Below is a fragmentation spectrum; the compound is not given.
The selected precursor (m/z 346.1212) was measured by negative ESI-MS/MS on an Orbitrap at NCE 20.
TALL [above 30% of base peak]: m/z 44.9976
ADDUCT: [M+HCOO]-
FORMULA: C16H16FN3O2
GROUPS: aniline nitrogen; nitrile; benzene ring; pyridine; morpholine; aryl fluoride
SMILES: CCn1cc(C#N)c(=O)c2cc(F)c(N3CCOCC3)cc21
